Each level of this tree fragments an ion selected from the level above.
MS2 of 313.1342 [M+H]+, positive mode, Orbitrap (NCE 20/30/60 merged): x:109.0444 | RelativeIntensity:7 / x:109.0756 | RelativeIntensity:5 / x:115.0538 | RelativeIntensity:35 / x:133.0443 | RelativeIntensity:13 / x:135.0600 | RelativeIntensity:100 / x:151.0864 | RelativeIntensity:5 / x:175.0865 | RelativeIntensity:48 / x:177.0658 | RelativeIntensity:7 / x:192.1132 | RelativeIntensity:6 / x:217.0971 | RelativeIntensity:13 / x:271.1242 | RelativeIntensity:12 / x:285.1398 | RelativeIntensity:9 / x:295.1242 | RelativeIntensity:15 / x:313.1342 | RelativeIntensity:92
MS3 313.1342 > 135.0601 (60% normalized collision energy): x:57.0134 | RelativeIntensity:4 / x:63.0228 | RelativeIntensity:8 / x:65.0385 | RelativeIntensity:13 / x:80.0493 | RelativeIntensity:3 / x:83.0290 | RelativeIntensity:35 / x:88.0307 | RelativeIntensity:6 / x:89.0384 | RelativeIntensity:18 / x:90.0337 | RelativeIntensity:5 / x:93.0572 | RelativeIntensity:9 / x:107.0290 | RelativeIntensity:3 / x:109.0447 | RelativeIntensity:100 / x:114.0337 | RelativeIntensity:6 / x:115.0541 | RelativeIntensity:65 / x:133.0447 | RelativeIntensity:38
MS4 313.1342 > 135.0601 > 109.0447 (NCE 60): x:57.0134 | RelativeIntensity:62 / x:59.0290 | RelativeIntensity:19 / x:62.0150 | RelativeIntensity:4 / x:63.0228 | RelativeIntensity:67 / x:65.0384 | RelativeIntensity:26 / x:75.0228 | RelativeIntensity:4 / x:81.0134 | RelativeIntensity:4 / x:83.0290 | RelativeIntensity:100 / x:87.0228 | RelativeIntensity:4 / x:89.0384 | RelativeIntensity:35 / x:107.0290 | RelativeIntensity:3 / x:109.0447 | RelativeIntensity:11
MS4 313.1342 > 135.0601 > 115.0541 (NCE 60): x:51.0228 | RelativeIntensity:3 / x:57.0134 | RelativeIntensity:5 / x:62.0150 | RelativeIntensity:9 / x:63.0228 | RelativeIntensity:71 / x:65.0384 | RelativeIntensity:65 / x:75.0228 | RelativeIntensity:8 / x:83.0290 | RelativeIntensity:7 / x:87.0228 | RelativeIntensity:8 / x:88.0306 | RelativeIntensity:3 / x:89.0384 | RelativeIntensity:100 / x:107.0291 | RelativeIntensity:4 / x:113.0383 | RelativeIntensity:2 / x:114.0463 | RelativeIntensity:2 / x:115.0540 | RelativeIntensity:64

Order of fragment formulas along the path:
C18H18FN2O2+ -(C9H10N2O2)-> C9H8F+ -(C2H2)-> C7H6F+
C18H18FN2O2+ -(C9H10N2O2)-> C9H8F+ -(FH)-> C9H7+
formula: C18H17FN2O2
smiles: N(C(=O)C1(c2ccc(F)cc2)CC1)c1cccc(NC(C)=O)c1
